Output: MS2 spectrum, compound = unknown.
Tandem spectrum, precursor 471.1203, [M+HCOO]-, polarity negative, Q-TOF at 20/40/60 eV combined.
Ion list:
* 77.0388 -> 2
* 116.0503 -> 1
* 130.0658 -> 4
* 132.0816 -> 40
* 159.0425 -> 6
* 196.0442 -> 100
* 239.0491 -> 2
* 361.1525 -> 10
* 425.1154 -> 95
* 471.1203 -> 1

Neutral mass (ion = [M+HCOO]-): 471.1203 - 44.9982 = 426.1221 Da.
10 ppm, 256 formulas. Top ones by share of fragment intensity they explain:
C16H20F2N8S2 +0.1 ppm, 100%
C18H18N8O3S -0.4 ppm, 100%
C20H21F3N2O3S -0.9 ppm, 100%
No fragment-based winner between C20H21F3N2O3S and C16H20F2N8S2; C20H21F3N2O3S is assigned (-0.9 ppm, RDBE 10).
Explaining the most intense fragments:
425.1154 C20H20F3N2O3S-, loss of formic acid from the adduct (CH2O2)
361.1525 C20H20F3N2O-, loss of CH2O4S
196.0442 C9H10NO2S-, loss of C12H12F3NO3
132.0816 C9H10N-, loss of C12H12F3NO5S
130.0658 C9H8N-, loss of C12H14F3NO5S
Fragment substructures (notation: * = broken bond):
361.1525 *CCN(Cc1ccccc1*)C(=O)NC(C)Cc1ccccc1C(F)(F)F
196.0442 *N1CCS(=O)(=O)c2ccccc2C1
132.0816 *NC(C)Cc1ccccc1*
130.0658 *NC(C)Cc1ccccc1*
With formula C20H21F3N2O3S, the structure that explains the spectrum is CC(Cc1ccccc1C(F)(F)F)NC(=O)N1CCS(=O)(=O)c2ccccc2C1.
